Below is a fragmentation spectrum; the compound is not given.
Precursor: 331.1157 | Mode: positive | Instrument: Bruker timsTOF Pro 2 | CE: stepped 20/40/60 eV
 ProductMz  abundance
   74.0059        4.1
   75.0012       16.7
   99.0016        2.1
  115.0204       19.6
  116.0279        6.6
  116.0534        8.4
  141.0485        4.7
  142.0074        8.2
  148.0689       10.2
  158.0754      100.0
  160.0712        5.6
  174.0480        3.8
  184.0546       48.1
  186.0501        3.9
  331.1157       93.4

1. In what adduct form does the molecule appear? [M+H]+
2. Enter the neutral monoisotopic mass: 330.1074
3. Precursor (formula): C12H17F2N6OS+
4. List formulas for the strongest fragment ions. 184.0546 C7H10N3OS+; 148.0689 C5H8F2N3+; 142.0074 C4H4N3OS+
5. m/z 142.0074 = C4H4N3OS+
6. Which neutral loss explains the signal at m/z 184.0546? C5H7F2N3
7. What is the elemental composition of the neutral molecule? C12H16F2N6OS
8. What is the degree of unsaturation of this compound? 7
9. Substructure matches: urea, pyrazole
10. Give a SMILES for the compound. CC(C)Cc1nnc(NC(=O)Nc2cnn(CC(F)F)c2)s1
